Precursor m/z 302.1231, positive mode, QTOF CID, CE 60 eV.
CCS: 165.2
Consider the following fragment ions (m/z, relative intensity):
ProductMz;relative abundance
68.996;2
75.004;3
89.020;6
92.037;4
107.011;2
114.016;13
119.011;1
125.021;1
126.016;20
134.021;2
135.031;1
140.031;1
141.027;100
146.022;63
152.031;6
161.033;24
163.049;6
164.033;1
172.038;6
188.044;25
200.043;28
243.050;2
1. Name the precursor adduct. [M+H]+
2. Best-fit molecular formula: C12H14F3N5O
3. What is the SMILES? CC(C)NC(=O)NCc1nnc2ccc(C(F)(F)F)cn12
